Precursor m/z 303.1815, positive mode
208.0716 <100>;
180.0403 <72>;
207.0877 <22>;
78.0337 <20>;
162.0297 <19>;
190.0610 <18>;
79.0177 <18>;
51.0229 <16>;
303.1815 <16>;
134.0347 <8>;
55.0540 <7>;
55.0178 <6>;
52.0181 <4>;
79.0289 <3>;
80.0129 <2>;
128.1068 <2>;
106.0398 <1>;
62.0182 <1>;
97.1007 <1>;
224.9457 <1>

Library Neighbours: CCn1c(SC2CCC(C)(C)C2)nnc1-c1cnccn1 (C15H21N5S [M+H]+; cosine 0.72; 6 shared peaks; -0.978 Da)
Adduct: [M+H]+
Candidate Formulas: C16H22N4O2 (-0.2 ppm), C9H22N10S (-2.4 ppm), C11H25F3N4S (-3.2 ppm), C15H26O6 (+4.3 ppm), C9H19FN10O (+4.9 ppm); 11 CHNOPSFCl formulas within 5 ppm
Formula: C16H22N4O2
Fragments: 207.0877 C9H11N4O2+; 190.0610 C9H8N3O2+; 162.0297 C7H4N3O2+; 79.0177 C5H3O+; 78.0337 C5H4N+
Smiles: CCOc1ccc2nc(C(=O)NC3CCCCCC3)cn2n1
Instrument: Orbitrap ID-X, MSn scans merged into one pseudo-MS2
Collision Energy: stepped or merged NCE 20/30/40/60
